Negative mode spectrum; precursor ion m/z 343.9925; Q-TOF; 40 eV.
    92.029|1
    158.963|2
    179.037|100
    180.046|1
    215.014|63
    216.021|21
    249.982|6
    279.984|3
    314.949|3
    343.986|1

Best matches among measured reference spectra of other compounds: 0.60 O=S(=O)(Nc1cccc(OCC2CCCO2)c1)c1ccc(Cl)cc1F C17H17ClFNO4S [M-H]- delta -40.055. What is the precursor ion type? [M-H]-. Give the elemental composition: C14H13Cl2NO3S. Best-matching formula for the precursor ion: C14H12Cl2NO3S-. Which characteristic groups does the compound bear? aniline nitrogen, sulfonamide, benzene ring, aryl chloride. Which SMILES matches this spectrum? CCOc1ccc(S(=O)(=O)Nc2cc(Cl)ccc2Cl)cc1. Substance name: N-(2,5-dichlorophenyl)-4-ethoxybenzene-1-sulfonamide.
